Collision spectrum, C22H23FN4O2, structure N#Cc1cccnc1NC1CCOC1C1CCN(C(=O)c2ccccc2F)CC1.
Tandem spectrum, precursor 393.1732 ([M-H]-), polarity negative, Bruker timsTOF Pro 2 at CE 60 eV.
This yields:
118.0409:100[C6H4N3-] 95.0297:42[C6H4F-] 96.0346:22 132.0570:22[C7H6N3-] 158.0366:12 184.0866:8[C11H10N3-] 91.0287:8[C5H3N2-] 117.0471:3
Collision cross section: 197.8
